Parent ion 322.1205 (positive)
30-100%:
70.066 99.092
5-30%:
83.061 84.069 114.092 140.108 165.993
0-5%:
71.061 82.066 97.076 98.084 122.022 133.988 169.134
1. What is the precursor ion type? [M+H]+
2. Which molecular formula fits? C13H18F3N3OS
3. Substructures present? amide, tertiary amine, piperazine, thiazole, trifluoromethyl
4. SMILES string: CC(C)C(=O)N1CCN(Cc2nc(C(F)(F)F)cs2)CC1
5. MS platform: Bruker timsTOF Pro 2
6. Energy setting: 60 eV
7. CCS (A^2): 175.6
